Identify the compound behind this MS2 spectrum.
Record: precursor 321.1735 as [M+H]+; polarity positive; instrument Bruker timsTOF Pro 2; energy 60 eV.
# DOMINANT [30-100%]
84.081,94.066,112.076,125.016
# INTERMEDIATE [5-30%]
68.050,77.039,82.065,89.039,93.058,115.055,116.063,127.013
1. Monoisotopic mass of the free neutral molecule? 320.1655
2. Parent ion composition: C18H26ClN2O+
3. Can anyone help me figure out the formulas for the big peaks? 125.016 C7H6Cl+; 94.066 C6H8N+; 84.081 C5H10N+
4. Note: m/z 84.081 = C5H10N+
5. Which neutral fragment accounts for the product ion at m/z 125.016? C11H20N2O
6. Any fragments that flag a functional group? 125.016 = chlorobenzyl, 84.081 = tetrahydropyridinium (piperidine type), 77.039 = phenyl
7. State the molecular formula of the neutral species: C18H25ClN2O
8. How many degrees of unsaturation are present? 7
9. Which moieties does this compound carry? amide, secondary amine, benzene ring, piperidine, aryl chloride
10. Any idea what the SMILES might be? O=C(NCC1(c2cccc(Cl)c2)CCCC1)C1CCNCC1
